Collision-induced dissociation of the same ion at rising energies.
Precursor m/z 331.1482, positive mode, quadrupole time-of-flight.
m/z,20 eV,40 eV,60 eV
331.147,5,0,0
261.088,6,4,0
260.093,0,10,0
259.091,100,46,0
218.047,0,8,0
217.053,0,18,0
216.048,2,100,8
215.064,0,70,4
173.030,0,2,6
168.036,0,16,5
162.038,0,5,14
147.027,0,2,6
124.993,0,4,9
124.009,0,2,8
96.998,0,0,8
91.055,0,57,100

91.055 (C7H7+) becomes the base peak at high energy, while 259.091 (C14H15N2OS+) holds that role at low energy.
Question: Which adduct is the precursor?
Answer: [M+H]+
Question: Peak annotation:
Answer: 259.091 C14H15N2OS+, 216.048 C12H10NOS+, 215.064 C12H11N2S+, 168.036 C7H8N2OS+, 91.055 C7H7+
Question: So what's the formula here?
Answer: C18H22N2O2S
Question: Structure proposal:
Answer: c1ccc(CCc2nc(C(=O)N3CCOCC3(C)C)cs2)cc1
